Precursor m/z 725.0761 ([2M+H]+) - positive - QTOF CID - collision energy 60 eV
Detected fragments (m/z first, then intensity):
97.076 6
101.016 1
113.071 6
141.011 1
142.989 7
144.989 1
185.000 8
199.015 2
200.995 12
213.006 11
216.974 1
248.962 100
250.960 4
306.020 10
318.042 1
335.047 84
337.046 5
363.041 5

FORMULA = C13H15ClN2O6S
SMILES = CC1CN(S(=O)(=O)c2ccc(OCC(=O)O)c(Cl)c2)CC(=O)N1
